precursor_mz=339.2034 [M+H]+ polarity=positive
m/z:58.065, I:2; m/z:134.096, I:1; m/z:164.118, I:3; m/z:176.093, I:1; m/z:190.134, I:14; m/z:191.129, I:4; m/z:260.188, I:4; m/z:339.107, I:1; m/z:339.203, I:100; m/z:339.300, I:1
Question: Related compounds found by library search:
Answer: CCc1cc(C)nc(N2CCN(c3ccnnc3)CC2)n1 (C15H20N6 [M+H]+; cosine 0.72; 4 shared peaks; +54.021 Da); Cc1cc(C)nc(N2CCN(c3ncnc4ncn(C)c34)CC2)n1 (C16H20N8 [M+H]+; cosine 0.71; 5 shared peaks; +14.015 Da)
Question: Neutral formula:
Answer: C17H22N8
Question: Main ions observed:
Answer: 191.129 C10H15N4+; 190.134 C11H16N3+
Question: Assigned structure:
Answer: Cc1cc(N2CCN(c3nc(C)nc(C)c3C)CC2)n2ncnc2n1
Question: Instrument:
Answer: Orbitrap ID-X
Question: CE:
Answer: NCE 20
